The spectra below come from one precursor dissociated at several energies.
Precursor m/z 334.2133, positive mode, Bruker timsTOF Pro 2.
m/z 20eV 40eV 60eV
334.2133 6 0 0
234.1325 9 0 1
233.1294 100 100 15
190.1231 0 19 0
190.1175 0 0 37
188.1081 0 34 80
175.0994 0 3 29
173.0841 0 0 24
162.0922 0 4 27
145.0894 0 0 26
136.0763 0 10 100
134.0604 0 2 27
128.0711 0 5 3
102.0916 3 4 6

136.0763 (C8H10NO+) becomes the base peak at high energy, while 233.1294 (C13H17N2O2+) holds that role at low energy.
PRECURSOR_TYPE: [M+H]+. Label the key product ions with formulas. 233.1294 C13H17N2O2+, 190.1231 C12H16NO+, 188.1081 C12H14NO+, 175.0994 C11H13NO+, 173.0841 C11H11NO+, 162.0922 C10H12NO+, 145.0894 C10H11N+, 136.0763 C8H10NO+. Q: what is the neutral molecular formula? C18H27N3O3. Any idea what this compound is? N-{[1-(3-methoxyphenyl)pyrrolidin-3-yl]methyl}-2-methylmorpholine-4-carboxamide. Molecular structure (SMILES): COc1cccc(N2CCC(CNC(=O)N3CCOC(C)C3)C2)c1.
